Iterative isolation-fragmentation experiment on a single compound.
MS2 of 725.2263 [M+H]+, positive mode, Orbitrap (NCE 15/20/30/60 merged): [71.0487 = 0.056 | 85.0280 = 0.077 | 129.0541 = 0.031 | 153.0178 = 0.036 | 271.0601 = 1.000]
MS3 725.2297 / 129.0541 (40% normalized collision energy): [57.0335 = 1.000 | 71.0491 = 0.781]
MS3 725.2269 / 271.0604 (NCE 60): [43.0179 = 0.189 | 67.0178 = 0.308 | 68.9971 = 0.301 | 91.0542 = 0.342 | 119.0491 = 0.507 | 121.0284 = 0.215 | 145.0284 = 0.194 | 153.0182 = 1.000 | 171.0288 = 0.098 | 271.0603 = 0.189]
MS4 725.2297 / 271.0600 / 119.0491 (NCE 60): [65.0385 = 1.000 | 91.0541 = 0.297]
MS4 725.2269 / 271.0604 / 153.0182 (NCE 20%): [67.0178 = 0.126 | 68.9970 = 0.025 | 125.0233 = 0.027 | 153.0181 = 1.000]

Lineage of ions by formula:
C33H41O18+, minus C27H32O15 gives C6H9O3+
C33H41O18+, minus C18H30O13 gives C15H11O5+, minus C7H4O4 gives C8H7O+
C33H41O18+, minus C18H30O13 gives C15H11O5+, minus C8H6O gives C7H5O4+
What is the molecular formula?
C33H40O18
Structural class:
Phenylpropanoids and polyketides > Flavonoids > Flavonoid glycosides
Compound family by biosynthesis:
Shikimates and Phenylpropanoids; Flavonoids
Which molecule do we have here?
Ligustroflavone
Translate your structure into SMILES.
CC1OC(OCC2OC(Oc3cc(O)c4c(=O)cc(-c5ccc(O)cc5)oc4c3)C(OC3OC(C)C(O)C(O)C3O)C(O)C2O)C(O)C(O)C1O
Reported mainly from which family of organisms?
Oleaceae
